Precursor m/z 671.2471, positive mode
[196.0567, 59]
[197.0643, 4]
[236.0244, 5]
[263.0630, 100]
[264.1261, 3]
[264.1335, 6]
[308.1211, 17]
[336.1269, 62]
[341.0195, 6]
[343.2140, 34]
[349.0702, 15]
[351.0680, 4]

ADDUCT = [2M+H]+
NEUTRAL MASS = 335.1194
FORMULA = C15H15F2N5O2
FRAGMENTS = 336.1269 C15H16F2N5O2+, 196.0567 C10H8F2NO+
SMILES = n1nn(C2CCN(c3c(F)cccc3F)C2=O)cc1C(=O)N(C)C
INSTRUMENT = Bruker timsTOF Pro 2
COLLISION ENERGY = 40 eV
CCS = 238.8
